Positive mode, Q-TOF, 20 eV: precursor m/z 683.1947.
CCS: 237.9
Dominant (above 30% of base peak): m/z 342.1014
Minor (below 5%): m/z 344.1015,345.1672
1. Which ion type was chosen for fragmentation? [2M+H]+
2. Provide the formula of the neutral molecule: C15H19NO6S
